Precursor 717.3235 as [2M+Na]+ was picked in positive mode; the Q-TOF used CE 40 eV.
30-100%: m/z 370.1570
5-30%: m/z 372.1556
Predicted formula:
C18H25N3O2S
RDBE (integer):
8
